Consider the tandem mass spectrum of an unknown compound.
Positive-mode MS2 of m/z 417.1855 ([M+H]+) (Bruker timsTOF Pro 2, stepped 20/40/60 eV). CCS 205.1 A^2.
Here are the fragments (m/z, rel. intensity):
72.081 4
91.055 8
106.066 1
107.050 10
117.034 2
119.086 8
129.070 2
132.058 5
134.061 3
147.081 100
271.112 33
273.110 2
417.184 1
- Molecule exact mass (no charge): 416.1770
- What's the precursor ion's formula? C22H29N2O4S+
- For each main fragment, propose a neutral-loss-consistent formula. 147.081 C10H11O+; 132.058 C9H8O+; 119.086 C9H11+; 107.050 C7H7O+; 91.055 C7H7+
- Precursor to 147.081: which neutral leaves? C12H18N2O3S
- Which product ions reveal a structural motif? 91.055 = benzyl/tropylium
- Provide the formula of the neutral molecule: C22H28N2O4S
- Index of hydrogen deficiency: 10
- Detected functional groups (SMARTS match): amide; phenol; sulfonamide; benzene ring
- Canonical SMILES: CCN(CC)S(=O)(=O)c1cc(C(=O)NC2CCCc3c(O)cccc32)ccc1C
